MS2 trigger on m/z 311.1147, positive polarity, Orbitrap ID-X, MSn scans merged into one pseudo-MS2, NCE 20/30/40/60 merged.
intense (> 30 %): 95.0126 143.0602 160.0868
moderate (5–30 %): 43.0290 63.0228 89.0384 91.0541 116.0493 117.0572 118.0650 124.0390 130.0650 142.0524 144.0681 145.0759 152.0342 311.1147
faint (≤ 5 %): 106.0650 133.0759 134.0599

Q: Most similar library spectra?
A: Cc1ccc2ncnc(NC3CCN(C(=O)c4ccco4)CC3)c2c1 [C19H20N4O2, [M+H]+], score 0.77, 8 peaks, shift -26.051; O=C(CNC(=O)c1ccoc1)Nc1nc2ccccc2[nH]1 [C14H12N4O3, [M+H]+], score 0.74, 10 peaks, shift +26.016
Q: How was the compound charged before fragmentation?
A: [M+H]+
Q: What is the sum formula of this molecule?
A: C16H14N4O3
Q: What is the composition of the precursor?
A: C16H15N4O3+
Q: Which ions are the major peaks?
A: 160.0868 C9H10N3+; 143.0602 C9H7N2+; 124.0390 C6H6NO2+; 116.0493 C8H6N+; 95.0126 C5H3O2+
Q: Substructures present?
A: amide; benzene ring; indole; furan
Q: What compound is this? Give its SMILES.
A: O=C(CNC(=O)c1ccco1)NN=Cc1c[nH]c2ccccc12
